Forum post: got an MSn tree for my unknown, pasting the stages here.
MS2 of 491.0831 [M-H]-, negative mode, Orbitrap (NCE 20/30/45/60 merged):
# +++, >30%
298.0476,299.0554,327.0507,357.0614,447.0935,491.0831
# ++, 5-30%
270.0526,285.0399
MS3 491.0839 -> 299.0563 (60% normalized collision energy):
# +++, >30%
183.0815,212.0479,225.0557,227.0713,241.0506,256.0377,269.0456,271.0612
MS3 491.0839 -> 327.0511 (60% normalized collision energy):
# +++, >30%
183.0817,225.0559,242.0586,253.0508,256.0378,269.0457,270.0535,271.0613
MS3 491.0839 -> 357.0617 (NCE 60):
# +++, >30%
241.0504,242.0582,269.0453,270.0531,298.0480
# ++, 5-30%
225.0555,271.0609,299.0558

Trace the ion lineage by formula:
C22H19O13- -(C6H8O7)-> C16H11O6-
C22H19O13- -(C5H8O6)-> C17H11O7-
C22H19O13- -(C4H6O5)-> C18H13O8-
formula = C22H20O13
class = Benzenoids / Anthracenes
smiles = Cc1c(C(=O)O)c(O)cc2c1C(=O)c1c(O)c(C3OC(CO)C(O)C(O)C3O)c(O)c(O)c1C2=O
name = Carminic acid
